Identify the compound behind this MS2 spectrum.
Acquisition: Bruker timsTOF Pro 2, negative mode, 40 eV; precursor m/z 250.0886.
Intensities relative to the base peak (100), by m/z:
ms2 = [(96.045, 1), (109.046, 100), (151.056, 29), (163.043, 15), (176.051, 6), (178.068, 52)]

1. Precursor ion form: [M-H]-
2. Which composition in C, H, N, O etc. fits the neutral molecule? C13H14FNO3
3. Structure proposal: Cc1cc(C(=O)NC2(C(=O)O)CCC2)ccc1F
